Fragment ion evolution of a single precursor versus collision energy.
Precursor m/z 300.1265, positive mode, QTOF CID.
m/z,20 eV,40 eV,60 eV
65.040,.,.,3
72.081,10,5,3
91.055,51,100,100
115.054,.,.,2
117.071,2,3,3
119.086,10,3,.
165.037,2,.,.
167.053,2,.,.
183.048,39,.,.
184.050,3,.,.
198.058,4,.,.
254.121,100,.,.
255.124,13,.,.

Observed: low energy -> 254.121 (C13H20NO2S+) base peak; high energy -> 91.055 (C7H7+) base peak.
Q: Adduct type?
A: [M+H]+
Q: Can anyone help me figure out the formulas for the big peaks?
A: 254.121 C13H20NO2S+; 183.048 C9H11O2S+; 91.055 C7H7+; 72.081 C4H10N+
Q: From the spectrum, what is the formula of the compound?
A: C14H21NO4S
Q: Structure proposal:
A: CCCc1ccccc1S(=O)(=O)NC(C(=O)O)C(C)C
Q: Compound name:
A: (2R)-3-methyl-2-(2-propylbenzenesulfonamido)butanoic acid
